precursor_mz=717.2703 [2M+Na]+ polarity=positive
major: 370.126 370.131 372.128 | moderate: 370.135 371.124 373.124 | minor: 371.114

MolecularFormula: C18H22ClN3O2. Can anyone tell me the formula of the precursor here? C36H44Cl2N6NaO4+. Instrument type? Bruker timsTOF Pro 2. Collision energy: 20 eV. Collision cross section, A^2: 252.7.
